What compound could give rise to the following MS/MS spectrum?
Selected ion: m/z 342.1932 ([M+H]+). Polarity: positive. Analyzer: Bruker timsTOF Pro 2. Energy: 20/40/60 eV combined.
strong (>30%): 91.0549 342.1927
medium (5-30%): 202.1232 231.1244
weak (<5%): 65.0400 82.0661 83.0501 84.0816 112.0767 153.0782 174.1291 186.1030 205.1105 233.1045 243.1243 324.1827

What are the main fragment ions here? 231.1244 C12H15N4O+, 202.1232 C13H16NO+, 91.0549 C7H7+
Any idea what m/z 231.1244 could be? C12H15N4O+
Assign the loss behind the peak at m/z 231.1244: C6H9NO
What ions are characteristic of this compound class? 91.0549 = benzyl/tropylium
Anyone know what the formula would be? C18H23N5O2
Double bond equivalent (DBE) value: 10
Functional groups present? amide, tertiary amine, benzene ring, pyrrolidine, pyrazole
Compound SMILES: CC1CN(Cc2ccccc2)CC1C(=O)Nc1cnn(CC(N)=O)c1
